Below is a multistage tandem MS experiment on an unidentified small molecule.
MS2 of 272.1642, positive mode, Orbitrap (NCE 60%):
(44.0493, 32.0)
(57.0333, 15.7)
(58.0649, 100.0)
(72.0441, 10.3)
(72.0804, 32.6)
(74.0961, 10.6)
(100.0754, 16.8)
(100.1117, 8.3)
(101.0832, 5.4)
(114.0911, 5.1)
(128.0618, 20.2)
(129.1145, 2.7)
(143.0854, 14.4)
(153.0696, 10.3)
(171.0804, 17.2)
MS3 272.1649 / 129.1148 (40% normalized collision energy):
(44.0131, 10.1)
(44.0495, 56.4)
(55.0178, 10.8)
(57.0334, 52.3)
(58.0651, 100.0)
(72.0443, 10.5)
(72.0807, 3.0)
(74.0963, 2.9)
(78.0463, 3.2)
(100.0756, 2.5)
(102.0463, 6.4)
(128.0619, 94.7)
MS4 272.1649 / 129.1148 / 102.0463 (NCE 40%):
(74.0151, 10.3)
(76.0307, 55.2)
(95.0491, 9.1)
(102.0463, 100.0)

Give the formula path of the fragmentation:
C17H22NO2+, minus C10H7O gives C7H15NO+
How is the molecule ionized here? [M+H]+. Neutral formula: C17H21NO2. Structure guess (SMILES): C(C)(Oc1cccc2ccccc12)C(=O)N(CC)CC. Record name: Napropamide.
